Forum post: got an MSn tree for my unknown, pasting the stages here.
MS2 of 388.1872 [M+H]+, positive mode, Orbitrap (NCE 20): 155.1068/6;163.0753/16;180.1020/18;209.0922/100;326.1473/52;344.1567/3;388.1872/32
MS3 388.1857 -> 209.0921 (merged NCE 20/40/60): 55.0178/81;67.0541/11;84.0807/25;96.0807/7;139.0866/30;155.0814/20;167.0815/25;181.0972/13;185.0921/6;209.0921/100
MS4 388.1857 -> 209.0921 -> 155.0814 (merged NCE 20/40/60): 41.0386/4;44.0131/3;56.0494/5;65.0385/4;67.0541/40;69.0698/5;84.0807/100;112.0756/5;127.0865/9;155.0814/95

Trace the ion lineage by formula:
C20H26N3O5+ -(C10H13NO2)-> C10H13N2O3+ -(C3H2O)-> C7H11N2O2+
1. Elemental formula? C20H25N3O5
2. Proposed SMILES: O=C(CCN1C(=O)NC2(CCCC2)C1=O)NCCc1ccc2c(c1)OCCO2
